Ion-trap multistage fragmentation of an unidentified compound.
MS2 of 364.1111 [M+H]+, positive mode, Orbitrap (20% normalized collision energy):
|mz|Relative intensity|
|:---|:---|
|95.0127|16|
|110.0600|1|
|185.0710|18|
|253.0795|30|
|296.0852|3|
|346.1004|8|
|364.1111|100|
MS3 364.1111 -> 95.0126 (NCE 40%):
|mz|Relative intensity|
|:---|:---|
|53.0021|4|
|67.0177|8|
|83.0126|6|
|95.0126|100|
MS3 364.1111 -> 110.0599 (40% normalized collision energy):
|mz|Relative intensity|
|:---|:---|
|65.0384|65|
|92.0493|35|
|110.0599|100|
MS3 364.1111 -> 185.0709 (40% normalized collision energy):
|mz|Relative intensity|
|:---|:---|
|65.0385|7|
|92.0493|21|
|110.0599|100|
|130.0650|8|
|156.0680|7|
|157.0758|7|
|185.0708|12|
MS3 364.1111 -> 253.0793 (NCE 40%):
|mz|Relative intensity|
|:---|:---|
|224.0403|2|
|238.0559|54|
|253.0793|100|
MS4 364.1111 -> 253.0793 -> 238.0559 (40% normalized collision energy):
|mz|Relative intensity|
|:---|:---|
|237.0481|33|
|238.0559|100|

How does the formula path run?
C20H18N3O2S+ -(C15H15N3S)-> C5H3O2+
C20H18N3O2S+ -(C9H9NOS)-> C11H9N2O+
C20H18N3O2S+ -(C5H5NO2)-> C15H13N2S+ -(CH3)-> C14H10N2S+
Question: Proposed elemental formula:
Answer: C20H17N3O2S
Question: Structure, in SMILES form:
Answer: CCc1ccc2nc(N(Cc3ccccn3)C(=O)c3ccco3)sc2c1
